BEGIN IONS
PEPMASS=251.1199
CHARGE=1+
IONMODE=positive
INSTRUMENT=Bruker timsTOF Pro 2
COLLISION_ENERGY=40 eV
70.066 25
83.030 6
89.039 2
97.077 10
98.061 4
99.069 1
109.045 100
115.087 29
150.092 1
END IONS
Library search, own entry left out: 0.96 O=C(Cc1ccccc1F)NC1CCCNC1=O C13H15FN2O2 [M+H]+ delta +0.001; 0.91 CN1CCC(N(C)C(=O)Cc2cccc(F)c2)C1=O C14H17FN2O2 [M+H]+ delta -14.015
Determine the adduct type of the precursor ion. [M+H]+
What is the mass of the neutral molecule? 250.1118
Identify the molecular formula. C13H15FN2O2
What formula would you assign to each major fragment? 115.087 C5H11N2O+; 109.045 C7H6F+; 98.061 C5H8NO+; 97.077 C5H9N2+; 70.066 C4H8N+
What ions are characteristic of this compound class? 109.045 = fluorobenzyl
Propose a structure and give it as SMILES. O=C(Cc1cccc(F)c1)NC1CCCNC1=O
Which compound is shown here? 2-(3-fluorophenyl)-N-(2-oxopiperidin-3-yl)acetamide
